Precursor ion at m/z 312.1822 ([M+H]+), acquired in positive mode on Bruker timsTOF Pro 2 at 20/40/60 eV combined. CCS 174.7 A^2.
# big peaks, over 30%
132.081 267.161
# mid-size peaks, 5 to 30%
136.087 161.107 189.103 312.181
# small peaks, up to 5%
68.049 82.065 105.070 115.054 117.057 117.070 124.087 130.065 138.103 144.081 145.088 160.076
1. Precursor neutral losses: CH3NO (formamide (or NH3 + CO)) to 267.161
2. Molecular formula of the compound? C17H21N5O
3. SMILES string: Cn1c(CN2CCc3ccccc3C2C(N)=O)nnc1C1CC1
